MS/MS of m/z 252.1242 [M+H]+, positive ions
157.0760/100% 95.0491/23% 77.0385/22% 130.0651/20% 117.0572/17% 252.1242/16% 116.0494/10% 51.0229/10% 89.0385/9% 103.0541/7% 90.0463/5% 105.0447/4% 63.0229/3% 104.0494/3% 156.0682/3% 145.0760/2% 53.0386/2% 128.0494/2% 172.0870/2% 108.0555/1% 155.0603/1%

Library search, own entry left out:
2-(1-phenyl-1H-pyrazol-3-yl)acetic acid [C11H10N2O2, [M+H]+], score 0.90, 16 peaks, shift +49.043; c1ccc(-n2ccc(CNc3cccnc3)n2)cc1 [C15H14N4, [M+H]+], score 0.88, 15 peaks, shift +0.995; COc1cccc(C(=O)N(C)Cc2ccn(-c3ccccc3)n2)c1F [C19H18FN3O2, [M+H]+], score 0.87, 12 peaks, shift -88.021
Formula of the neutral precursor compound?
C14H13N5
Identify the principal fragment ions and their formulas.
157.0760 C10H9N2+, 77.0385 C6H5+
Deduced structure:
c1ccc(-n2ccc(CNc3cnccn3)n2)cc1
Instrument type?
Orbitrap ID-X, MSn scans merged into one pseudo-MS2
Collision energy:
stepped or merged NCE 20/30/40/60
